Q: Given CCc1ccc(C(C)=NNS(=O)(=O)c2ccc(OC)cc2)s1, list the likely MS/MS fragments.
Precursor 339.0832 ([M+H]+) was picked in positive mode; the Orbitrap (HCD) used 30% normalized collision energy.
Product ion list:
{"mz_values": [126.0371,137.0420,139.0576,152.0528,155.0161,167.0638,168.0716,171.0111,339.0831],
 "intensity_values": [7,5,3,3,3,100,74,4,6],
 "label": ["C6H8NS+","C8H9S+","","C8H10NS+","C7H7O2S+","C8H11N2S+","C8H12N2S+","C7H7O3S+","C15H19N2O3S2+"]}
